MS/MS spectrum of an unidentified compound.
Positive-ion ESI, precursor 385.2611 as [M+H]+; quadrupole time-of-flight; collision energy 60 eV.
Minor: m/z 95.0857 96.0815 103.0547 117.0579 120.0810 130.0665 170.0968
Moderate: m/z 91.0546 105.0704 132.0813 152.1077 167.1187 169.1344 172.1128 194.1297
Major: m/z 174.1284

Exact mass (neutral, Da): 384.2525
Fragment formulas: 174.1284 C12H16N+; 169.1344 C9H17N2O+; 167.1187 C9H15N2O+; 132.0813 C9H10N+; 105.0704 C8H9+
What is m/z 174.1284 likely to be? C12H16N+
Anyone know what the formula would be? C22H32N4O2
Resolved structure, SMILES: CN1CCC2(CCN(C(=O)NC(CN3CCCC3)c3ccccc3)CC2)C1=O
